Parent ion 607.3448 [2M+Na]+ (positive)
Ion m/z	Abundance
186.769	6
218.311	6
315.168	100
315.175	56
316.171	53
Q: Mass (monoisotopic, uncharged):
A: 292.1787
Q: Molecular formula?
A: C16H24N2O3
Q: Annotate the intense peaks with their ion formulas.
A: 315.168 C16H24N2NaO3+
Q: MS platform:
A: Bruker timsTOF Pro 2
Q: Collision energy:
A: 60 eV
Q: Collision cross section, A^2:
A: 234.4
